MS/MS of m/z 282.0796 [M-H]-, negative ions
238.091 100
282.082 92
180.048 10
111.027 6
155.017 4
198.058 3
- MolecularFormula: C13H17NO4S
- Major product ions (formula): 238.091 C12H16NO2S-; 180.048 C9H10NOS-; 111.027 C6H7S-
- Substructure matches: carboxylic acid; amide; morpholine; thiophene
- SMILES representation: Cc1scc(C(=O)N2CCOCC2CC(=O)O)c1C
- Instrument: Bruker timsTOF Pro 2
- Energy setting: 20 eV
- CCS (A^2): 168.2
